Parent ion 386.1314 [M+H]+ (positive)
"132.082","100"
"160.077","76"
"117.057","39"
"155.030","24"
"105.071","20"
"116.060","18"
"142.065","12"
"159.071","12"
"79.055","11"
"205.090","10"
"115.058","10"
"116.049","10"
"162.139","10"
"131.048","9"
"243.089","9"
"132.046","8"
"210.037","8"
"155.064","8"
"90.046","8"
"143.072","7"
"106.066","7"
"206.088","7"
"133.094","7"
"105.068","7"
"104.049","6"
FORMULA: C20H17F2N3O3
RDBE: 13
GROUPS: amide; lactam; benzene ring; indole
SMILES: CC(NC(=O)c1cc2c(OC(F)F)cccc2[nH]1)c1ccc2c(c1)CC(=O)N2
INSTRUMENT: Bruker timsTOF Pro 2
COLLISION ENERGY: 60 eV
CCS: 285.5
